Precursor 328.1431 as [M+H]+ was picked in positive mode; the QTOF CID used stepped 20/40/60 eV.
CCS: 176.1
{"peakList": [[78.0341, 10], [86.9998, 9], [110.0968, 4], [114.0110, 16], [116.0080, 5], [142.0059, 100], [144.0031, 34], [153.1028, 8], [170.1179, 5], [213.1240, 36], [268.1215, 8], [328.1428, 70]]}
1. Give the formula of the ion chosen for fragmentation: C15H23ClN3O3+
2. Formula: C15H22ClN3O3
3. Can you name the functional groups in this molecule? ester, amide, methoxy, tertiary amine, piperidine, aryl chloride
4. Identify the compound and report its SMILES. Cn1cc(Cl)cc1C(=O)NCC1CCCN(CC(=O)OC)C1
